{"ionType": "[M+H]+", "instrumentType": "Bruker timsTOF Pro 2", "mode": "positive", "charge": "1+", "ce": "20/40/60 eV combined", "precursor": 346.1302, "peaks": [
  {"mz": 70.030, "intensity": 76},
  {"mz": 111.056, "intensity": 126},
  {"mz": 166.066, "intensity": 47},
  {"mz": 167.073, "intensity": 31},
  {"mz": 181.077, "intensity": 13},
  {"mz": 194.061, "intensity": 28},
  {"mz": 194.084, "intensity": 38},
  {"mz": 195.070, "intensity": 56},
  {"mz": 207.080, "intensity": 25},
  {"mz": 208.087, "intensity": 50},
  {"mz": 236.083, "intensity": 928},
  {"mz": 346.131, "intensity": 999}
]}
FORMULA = C19H15N5O2
SMILES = COc1cc(C(=O)Nc2nc3ccccc3n2-c2ccccc2)ncn1
